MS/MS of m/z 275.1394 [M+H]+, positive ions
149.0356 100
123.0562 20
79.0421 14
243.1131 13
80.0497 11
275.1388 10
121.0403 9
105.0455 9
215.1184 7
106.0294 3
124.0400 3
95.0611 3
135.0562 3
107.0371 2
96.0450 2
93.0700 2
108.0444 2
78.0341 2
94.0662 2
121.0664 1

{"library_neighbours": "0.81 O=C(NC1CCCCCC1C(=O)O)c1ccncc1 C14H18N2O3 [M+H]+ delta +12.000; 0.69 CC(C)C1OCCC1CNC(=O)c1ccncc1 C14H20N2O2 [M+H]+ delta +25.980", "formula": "C15H18N2O3", "fragments": "243.1131 C14H15N2O2+, 123.0562 C6H7N2O+, 121.0403 C6H5N2O+, 80.0497 C5H6N+, 79.0421 C5H5N+", "smiles": "O=C(NC1C2CCC(C2)C1C(=O)OC)c1ccncc1", "name": "methyl 3-(pyridine-4-amido)bicyclo[2.2.1]heptane-2-carboxylate", "instrument": "Bruker timsTOF Pro 2", "collision_energy": "40 eV", "ccs": "170.8"}
